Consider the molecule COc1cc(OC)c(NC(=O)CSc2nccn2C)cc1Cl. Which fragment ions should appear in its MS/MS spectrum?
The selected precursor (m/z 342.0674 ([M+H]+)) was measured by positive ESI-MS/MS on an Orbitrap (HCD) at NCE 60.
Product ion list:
71.9899	3	C2H2NS+
82.0522	8	C4H6N2+
83.0600	10	C4H7N2+
95.0600	14
100.0211	2
113.0164	22	C4H5N2S+
127.0320	100	C5H7N2S+
155.0269	30	C6H7N2OS+
178.0497	7	C9H8NO3+
193.0731	4
196.0158	5	C9H7ClNO2+
